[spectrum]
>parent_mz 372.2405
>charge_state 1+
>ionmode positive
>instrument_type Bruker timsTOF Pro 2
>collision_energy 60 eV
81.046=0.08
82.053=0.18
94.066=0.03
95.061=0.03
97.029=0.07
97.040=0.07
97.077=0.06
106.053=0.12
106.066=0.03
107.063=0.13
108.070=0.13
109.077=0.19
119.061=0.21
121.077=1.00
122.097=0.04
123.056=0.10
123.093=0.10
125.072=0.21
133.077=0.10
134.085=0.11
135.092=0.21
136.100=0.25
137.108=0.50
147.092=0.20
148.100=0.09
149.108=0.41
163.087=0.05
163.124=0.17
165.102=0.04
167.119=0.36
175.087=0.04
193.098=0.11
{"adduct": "[M+H]+", "formula": "C20H29N5O2", "smiles": "n1(C)nc(C)c(C2CCCN2C(=O)C2CCOC2c2nccn2CC)c1C", "name": "4-{1-[(2R,3R)-2-(1-ethyl-1H-imidazol-2-yl)oxolane-3-carbonyl]pyrrolidin-2-yl}-1,3,5-trimethyl-1H-pyrazole"}
